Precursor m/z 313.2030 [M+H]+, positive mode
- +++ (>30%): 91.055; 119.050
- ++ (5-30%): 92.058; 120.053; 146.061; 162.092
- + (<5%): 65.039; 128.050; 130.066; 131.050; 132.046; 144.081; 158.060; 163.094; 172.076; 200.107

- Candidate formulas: C18H24N4O (+2.3 ppm), C14H29FO6 (+2.9 ppm), C18H32S2 (+3.8 ppm), C13H30FN2O3P (-6.7 ppm); 20 CHNOPSFCl formulas within 10 ppm
- Elemental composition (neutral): C18H24N4O
- Which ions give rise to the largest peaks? 172.076 C11H10NO+; 162.092 C10H12NO+; 158.060 C10H8NO+; 146.061 C9H8NO+; 144.081 C10H10N+; 119.050 C8H7O+; 91.055 C7H7+
- Proposed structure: CN(C)Cc1ccccc1C(=O)N1CCCC(n2cccn2)C1
- What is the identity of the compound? dimethyl({2-[3-(1H-pyrazol-1-yl)piperidine-1-carbonyl]phenyl}methyl)amine
- Which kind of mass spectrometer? Bruker timsTOF Pro 2
- Which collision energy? 60 eV
- CCS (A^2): 169.8
